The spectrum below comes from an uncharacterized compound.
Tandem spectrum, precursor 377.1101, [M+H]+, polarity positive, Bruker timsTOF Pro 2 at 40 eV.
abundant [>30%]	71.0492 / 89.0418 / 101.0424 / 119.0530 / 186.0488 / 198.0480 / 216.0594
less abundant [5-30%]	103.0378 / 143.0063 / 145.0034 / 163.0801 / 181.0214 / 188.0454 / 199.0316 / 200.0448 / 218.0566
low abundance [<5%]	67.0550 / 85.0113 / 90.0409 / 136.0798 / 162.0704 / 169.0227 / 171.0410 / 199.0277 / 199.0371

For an [M+H]+ ion, the uncharged species has mass 377.1101 - 1.0073 = 376.1028 Da.
formula_candidates=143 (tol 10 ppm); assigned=C16H22ClFN2O3S; error=+1.2 ppm; rdbe=6
Assigned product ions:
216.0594 C10H12ClFNO+, loss of C6H11NO2S
198.0480 C10H10ClFN+, loss of C6H13NO3S
186.0488 C9H10ClFN+, loss of C7H13NO3S
181.0214 C10H7ClF+, loss of C6H16N2O3S
143.0063 C7H5ClF+, loss of C9H18N2O3S
119.0530 C5H11OS+, loss of C11H12ClFN2O2
101.0424 C5H9S+, loss of C11H14ClFN2O3
89.0418 C4H9S+, loss of C12H14ClFN2O3
71.0492 C4H7O+, loss of C12H16ClFN2O2S
Final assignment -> rac-1-[(2R,3S)-2-(4-chloro-3-fluorophenyl)oxolan-3-yl]-3-[4-hydroxy-1-(methylsulfanyl)butan-2-yl]urea, C16H22ClFN2O3S, Clc1ccc(C2OCCC2NC(=O)NC(CCO)CSC)cc1F
